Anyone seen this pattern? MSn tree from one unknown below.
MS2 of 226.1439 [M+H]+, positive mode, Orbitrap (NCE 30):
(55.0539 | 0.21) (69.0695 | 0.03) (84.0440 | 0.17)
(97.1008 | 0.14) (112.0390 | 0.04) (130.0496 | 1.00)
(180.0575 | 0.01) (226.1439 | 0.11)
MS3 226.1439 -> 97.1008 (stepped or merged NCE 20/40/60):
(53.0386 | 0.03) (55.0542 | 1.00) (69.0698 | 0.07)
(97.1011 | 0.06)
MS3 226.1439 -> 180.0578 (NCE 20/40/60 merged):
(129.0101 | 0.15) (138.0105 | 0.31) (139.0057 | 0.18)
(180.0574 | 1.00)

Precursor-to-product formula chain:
C12H20NO3+ -(C5H7NO3)-> C7H13+
- Provide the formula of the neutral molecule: C12H19NO3
- Give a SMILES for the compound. O=C(O)C1CC(=O)N(C2CCCCCC2)C1
